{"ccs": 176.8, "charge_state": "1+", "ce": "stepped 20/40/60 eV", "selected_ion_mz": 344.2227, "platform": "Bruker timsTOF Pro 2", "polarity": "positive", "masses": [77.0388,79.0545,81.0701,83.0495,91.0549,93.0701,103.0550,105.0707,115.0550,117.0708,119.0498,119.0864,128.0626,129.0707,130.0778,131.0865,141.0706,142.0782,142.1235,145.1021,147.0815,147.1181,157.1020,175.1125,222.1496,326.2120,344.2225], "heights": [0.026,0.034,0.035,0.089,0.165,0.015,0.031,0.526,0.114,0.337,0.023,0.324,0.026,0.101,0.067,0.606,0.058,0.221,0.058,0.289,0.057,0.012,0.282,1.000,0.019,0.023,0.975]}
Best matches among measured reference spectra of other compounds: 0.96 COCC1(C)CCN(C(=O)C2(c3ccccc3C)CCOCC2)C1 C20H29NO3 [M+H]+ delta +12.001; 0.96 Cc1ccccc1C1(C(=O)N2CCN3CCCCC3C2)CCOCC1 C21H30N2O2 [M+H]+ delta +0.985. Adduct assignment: [M+H]+. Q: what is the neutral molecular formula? C21H29NO3. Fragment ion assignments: 175.1125 C12H15O+, 131.0865 C10H11+, 119.0864 C9H11+, 117.0708 C9H9+, 105.0707 C8H9+. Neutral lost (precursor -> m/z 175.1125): C9H15NO2. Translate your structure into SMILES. Cc1ccccc1C1(C(=O)N2CCOC(C3CCC3)C2)CCOCC1. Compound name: 2-cyclobutyl-4-[4-(2-methylphenyl)oxane-4-carbonyl]morpholine.
